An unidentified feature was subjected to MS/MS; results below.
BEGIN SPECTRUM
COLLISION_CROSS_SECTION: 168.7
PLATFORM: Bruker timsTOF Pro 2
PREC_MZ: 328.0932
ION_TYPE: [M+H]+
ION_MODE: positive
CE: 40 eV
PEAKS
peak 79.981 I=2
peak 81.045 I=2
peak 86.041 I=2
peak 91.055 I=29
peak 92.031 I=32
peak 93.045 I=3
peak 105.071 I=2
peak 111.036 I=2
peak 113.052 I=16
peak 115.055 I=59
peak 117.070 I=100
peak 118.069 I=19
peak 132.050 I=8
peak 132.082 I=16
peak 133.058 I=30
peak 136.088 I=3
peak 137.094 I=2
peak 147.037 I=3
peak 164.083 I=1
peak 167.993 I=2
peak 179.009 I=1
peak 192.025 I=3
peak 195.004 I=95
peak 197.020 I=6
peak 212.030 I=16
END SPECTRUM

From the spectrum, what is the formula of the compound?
C14H15F2N3O2S
2D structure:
O=S(=O)(NCC1Cc2ccccc21)c1cnn(CC(F)F)c1
